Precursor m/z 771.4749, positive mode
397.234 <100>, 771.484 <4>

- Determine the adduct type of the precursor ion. [2M+Na]+
- Determine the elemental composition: C19H30N6O2
- Instrument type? Bruker timsTOF Pro 2
- CE: 20 eV
- CCS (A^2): 277.4
